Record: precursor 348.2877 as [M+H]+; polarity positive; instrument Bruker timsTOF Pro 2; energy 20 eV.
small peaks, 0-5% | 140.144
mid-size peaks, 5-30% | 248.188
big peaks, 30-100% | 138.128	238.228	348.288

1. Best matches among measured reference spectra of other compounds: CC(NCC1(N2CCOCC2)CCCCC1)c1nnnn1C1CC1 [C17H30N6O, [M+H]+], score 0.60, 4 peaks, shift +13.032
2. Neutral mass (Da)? 347.2797
3. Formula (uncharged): C18H33N7
4. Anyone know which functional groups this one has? tertiary amine; piperidine; piperazine
5. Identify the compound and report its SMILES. CC(c1nnnn1C1CC1)N1CCC(C)(CN2CCN(C)CC2)CC1
